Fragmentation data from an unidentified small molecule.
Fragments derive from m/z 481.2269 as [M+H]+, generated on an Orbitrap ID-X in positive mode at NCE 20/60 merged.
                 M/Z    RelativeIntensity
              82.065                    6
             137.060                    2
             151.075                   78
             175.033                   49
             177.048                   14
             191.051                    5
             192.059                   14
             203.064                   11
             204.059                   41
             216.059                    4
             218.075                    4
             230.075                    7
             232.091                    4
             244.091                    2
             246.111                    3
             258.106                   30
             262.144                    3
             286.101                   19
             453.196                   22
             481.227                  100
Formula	C26H32N4O3S
Smiles	COc1cc(CNC(=O)C2CCN(c3nc(C4CCC4)nc4csc(C)c34)CC2)cc(OC)c1
Name	1-{2-CYCLOBUTYL-5-METHYLTHIENO[3,4-D]PYRIMIDIN-4-YL}-N-[(3,5-DIMETHOXYPHENYL)METHYL]PIPERIDINE-4-CARBOXAMIDE
